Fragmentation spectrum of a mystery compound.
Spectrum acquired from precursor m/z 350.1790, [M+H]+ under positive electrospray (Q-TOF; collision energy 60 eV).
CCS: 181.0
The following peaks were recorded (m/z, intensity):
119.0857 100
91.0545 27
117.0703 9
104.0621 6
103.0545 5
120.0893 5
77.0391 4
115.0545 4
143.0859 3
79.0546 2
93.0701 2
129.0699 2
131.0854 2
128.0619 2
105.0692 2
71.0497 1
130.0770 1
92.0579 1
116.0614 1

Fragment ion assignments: 119.0857 C9H11+; 117.0703 C9H9+; 104.0621 C8H8+; 103.0545 C8H7+; 91.0545 C7H7+. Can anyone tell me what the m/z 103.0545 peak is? C8H7+. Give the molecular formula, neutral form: C19H27NO3S. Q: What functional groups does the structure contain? amide, benzene ring. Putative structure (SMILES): C(=O)(NCC1(c2ccc(C)c(C)c2)CCC1)C1(S(C)(=O)=O)CCC1. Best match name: N-{[1-(3,4-dimethylphenyl)cyclobutyl]methyl}-1-methanesulfonylcyclobutane-1-carboxamide.
